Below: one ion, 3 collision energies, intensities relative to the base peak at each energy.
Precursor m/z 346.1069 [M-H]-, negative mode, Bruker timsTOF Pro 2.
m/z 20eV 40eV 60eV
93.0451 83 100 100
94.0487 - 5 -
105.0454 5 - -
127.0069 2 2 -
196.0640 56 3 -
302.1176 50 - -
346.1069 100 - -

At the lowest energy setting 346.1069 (C16H17ClN5O2-) is the base peak; at the highest, 93.0451 (C5H5N2-) is.
Which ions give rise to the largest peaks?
302.1176 C15H17ClN5-, 196.0640 C9H11ClN3-, 93.0451 C5H5N2-
Which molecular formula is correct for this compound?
C16H18ClN5O2
Structure, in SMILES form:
N1(CCc2cnccn2)CCN(c2ncc(C(=O)O)cc2Cl)CC1
Q: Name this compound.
5-chloro-6-{4-[2-(pyrazin-2-yl)ethyl]piperazin-1-yl}pyridine-3-carboxylic acid
